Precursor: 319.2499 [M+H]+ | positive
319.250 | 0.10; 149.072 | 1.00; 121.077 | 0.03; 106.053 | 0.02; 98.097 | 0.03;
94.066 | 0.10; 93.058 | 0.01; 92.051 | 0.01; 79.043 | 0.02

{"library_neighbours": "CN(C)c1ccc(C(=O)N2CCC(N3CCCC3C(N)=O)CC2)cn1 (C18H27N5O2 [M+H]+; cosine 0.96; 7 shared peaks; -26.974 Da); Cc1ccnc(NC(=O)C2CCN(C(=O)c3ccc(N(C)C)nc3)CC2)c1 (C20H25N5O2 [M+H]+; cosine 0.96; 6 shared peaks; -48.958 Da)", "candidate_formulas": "C15H31FN4O2 (-1.5 ppm), C18H30N4O (+2.1 ppm), C16H35N2O2P (-3.1 ppm), C11H27FN10 (+6.9 ppm); 8 CHNOPSFCl formulas within 10 ppm", "formula": "C18H30N4O", "smiles": "CC(C)CN(C(=O)c1ccc(N(C)C)nc1)C1CCN(C)CC1", "instrument": "Bruker timsTOF Pro 2", "collision_energy": "20/40/60 eV combined", "ccs": "183.4"}
